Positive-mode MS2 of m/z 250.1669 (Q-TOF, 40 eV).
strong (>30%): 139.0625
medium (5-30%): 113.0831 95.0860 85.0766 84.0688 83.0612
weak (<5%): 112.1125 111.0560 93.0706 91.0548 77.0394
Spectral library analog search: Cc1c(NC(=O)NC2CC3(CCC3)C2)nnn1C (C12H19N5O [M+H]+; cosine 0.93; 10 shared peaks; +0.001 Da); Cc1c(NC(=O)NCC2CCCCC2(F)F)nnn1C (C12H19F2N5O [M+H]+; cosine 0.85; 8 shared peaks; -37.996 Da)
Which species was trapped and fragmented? [M+H]+
Determine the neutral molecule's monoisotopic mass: 249.1590
Which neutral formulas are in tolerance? C12H19N5O (+2.7 ppm), C10H24N3O2P (-4.0 ppm), C12H27NS2 (+4.5 ppm); 6 CHNOPSFCl formulas within 10 ppm
Composition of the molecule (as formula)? C12H19N5O
Ion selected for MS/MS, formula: C12H20N5O+
Q: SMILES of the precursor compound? Cc1c(NC(=O)NCC2CC=CCC2)nnn1C
